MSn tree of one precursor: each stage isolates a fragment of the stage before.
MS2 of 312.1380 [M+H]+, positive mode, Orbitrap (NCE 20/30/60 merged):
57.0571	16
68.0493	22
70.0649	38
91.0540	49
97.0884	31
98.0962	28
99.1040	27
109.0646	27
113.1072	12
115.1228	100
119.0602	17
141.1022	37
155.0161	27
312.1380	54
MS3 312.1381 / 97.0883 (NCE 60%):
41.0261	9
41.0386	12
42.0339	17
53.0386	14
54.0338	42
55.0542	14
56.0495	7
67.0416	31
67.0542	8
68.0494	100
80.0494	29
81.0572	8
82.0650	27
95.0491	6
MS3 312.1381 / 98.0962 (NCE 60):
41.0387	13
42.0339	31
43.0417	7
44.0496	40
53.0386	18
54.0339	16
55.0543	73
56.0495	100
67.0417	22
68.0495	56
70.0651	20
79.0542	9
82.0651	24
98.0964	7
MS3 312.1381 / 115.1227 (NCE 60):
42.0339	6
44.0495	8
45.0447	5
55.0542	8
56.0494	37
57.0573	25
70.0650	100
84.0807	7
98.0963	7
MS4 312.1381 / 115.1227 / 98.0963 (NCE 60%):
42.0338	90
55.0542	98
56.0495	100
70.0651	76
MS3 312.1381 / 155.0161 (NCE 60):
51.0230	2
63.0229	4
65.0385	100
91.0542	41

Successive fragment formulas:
C14H22N3O3S+, minus C8H11N2O3S gives C6H11N+
C14H22N3O3S+, minus C8H10N2O3S gives C6H12N+
C14H22N3O3S+, minus C8H7NO3S gives C6H15N2+, minus H3N gives C6H12N+
C14H22N3O3S+, minus C7H15N3O gives C7H7O2S+
Determine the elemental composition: C14H21N3O3S. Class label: Benzenesulfonamides. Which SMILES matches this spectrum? Cc1ccc(S(=O)(=O)NC(=O)NN2CCCCCC2)cc1. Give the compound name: tolazamide.
